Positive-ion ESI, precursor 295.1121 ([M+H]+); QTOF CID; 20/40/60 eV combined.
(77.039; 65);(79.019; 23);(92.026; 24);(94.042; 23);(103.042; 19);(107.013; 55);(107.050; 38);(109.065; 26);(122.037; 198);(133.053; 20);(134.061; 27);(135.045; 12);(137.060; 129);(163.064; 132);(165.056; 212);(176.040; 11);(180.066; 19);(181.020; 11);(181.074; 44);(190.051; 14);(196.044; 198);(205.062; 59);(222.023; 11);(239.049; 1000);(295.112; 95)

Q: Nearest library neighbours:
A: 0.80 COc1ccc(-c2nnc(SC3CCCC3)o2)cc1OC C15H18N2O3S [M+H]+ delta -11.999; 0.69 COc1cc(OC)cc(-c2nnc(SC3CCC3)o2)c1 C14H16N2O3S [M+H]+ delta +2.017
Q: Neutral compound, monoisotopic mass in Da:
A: 294.1038
Q: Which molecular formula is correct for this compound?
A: C14H18N2O3S
Q: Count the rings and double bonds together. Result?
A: 7
Q: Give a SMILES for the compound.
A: CCC(C)Sc1nnc(-c2cc(OC)cc(OC)c2)o1
